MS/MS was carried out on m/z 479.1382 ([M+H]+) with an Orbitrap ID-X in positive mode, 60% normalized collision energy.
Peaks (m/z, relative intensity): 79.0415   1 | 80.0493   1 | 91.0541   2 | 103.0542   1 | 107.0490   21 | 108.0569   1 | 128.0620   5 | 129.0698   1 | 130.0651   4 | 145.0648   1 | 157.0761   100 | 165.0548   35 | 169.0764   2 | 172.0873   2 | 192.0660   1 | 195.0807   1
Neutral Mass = 478.1311
Precursor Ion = C24H23N4O5S+
Fragments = 165.0548 C9H9O3+; 157.0761 C10H9N2+; 107.0490 C7H7O+
Formula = C24H22N4O5S
Rdbe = 16
Class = Organoheterocyclic compounds > Azoles > Pyrazoles
Groups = carboxylic acid; sulfonamide; benzene ring; pyridine; pyrazole
Smiles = O=C(O)COc1cccc(CN(Cc2ccc(-n3cccn3)cc2)S(=O)(=O)c2cccnc2)c1
Name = Taprenepag
